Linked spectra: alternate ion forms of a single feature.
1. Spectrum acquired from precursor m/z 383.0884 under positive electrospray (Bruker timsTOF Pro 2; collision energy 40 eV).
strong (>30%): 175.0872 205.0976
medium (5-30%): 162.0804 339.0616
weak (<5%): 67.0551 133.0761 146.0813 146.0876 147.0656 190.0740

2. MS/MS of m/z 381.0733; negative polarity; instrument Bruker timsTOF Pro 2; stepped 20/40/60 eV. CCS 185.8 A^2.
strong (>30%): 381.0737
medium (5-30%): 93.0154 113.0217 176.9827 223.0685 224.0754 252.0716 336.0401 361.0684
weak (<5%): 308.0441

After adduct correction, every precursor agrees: 382.0811 from 383.0884 as [M+H]+, 382.0806 from 381.0733 as [M-H]-.
FORMULA: C17H16F2N2O4S
FRAGMENTS: from the [M-H]- precursor, 361.0684 C17H14FN2O4S-; 336.0401 C15H10F2N2O3S-; 308.0441 C14H10F2N2O2S-; 176.9827 C6H3F2O2S-; 113.0217 C6H3F2-
SMILES: S(=O)(=O)(Nc1ccc2c(c1)CCC(=O)N2COC)c1ccc(F)cc1F
NAME: 2,4-difluoro-N-[1-(methoxymethyl)-2-oxo-1,2,3,4-tetrahydroquinolin-6-yl]benzene-1-sulfonamide
